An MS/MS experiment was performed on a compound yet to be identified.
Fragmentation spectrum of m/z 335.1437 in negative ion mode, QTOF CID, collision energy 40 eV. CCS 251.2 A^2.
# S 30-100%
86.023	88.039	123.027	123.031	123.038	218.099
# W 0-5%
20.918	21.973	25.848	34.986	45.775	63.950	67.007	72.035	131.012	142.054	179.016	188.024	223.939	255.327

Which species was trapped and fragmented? [M-H]-. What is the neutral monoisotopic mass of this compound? 336.1508. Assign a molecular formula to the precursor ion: C17H23N2O3S-. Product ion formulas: 123.027 C7H7S-, 88.039 C3H6NO2-, 86.023 C3H4NO2-. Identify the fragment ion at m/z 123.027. C7H7S-. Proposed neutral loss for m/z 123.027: C10H16N2O3. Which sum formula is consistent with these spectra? C17H24N2O3S. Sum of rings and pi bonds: 7. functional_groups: carboxylic acid, amide, tertiary amine, thiophene. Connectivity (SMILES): CN(CC(=O)O)C1CCCN(C(=O)c2sccc2C2CC2)CC1.
